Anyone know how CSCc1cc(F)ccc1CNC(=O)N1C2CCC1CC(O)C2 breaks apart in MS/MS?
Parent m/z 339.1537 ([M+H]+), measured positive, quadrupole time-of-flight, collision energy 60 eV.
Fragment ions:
77.039 (61), 91.055 (34), 93.070 (26), 97.045 (2), 102.046 (3), 103.054 (18), 112.077 (4), 123.061 (100), 128.107 (4), 153.019 (3), 169.051 (2)
Ion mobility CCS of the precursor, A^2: 180.4
